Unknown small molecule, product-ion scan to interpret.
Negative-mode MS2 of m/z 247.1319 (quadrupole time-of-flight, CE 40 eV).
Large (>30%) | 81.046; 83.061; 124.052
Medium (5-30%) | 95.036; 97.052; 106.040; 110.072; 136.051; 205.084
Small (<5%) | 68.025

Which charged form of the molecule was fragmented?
[M-H]-
So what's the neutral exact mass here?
248.1386
Precursor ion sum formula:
C11H15N6O-
Dominant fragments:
205.084 C8H9N6O-; 136.051 C6H6N3O-; 124.052 C5H6N3O-; 106.040 C5H4N3-; 97.052 C3H5N4-; 95.036 C3H3N4-; 83.061 C4H7N2-; 81.046 C4H5N2-
What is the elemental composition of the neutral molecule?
C11H16N6O
Number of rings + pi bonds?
7
Predicted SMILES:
Cc1cc(C(=O)NCc2ncnn2C(C)C)[nH]n1
